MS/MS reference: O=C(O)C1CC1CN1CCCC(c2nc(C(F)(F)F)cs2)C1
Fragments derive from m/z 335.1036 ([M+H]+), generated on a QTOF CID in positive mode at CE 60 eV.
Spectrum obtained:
* m/z 208.0413 intensiteit 95 (C8H9F3NS+)
* m/z 206.0252 intensiteit 28 (C8H7F3NS+)
* m/z 204.0090 intensiteit 6 (C8H5F3NS+)
* m/z 192.0098 intensiteit 5 (C7H5F3NS+)
* m/z 188.0352 intensiteit 41
* m/z 186.0195 intensiteit 16
* m/z 180.0101 intensiteit 33 (C6H5F3NS+)
* m/z 165.9942 intensiteit 100 (C5H3F3NS+)
* m/z 160.0035 intensiteit 39
* m/z 122.0220 intensiteit 5
* m/z 106.9764 intensiteit 5
* m/z 96.0815 intensiteit 8 (C6H10N+)
Ion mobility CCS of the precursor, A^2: 178.9
